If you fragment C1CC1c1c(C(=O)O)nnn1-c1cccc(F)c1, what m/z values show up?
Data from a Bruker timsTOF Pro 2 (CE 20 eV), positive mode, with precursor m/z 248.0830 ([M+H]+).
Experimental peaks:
large [>30%]: 162.0718; 174.0717
medium [5-30%]: 127.0546; 146.0451; 147.0608; 154.0654; 173.0640; 230.0728 [C12H9FN3O+]
small [<5%]: 192.0458; 201.0591; 202.0658
